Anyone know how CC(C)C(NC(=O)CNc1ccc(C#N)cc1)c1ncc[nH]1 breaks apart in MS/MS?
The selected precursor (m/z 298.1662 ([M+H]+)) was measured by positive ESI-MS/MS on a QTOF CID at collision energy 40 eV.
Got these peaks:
69.046:30[C3H5N2+] 81.045:72[C4H5N2+] 82.053:44[C4H6N2+] 95.061:21 107.061:33[C6H7N2+] 108.069:205[C6H8N2+] 123.092:999[C7H11N2+] 131.061:312[C8H7N2+]
Collision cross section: 177.1
